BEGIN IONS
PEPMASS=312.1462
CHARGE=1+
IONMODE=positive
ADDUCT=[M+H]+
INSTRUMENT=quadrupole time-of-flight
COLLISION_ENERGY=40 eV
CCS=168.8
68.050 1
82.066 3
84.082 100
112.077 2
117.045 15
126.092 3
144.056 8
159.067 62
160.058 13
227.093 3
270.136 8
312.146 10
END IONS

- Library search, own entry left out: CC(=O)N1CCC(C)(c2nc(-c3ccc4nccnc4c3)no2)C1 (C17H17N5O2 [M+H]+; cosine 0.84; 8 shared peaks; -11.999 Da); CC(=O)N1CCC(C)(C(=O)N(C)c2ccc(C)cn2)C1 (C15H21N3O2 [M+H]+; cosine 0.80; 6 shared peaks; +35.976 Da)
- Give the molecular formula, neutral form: C16H17N5O2
- Which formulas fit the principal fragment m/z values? 159.067 C8H7N4+; 117.045 C7H5N2+; 84.082 C5H10N+
- From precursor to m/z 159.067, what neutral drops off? C8H11NO2
- Write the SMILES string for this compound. CC(=O)N1CCC(C)(c2nc(-c3nccc4[nH]ccc34)no2)C1
